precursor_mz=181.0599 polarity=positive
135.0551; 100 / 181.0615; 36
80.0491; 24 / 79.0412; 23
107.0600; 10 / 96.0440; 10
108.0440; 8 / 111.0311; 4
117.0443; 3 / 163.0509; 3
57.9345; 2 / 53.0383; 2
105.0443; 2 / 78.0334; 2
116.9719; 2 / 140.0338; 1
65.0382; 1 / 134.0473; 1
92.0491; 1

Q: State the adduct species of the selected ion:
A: [M+H]+
Q: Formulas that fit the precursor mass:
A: C6H10F2N2S (-3.6 ppm), C8H8N2O3 (-4.8 ppm), C8H11ClF2 (+4.9 ppm)
Q: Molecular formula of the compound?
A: C8H8N2O3
Q: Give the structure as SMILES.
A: O=C(O)CNC(=O)c1cccnc1
Q: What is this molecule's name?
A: Nicotinuric acid
Q: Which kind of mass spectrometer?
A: Orbitrap ID-X
Q: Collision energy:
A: merged NCE 20/30/60
